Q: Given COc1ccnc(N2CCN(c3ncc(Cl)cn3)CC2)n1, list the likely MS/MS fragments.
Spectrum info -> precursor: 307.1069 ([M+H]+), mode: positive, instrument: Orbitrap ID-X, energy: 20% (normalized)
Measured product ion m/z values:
Ion m/z  int
152.082  15
156.032  7
307.107  100
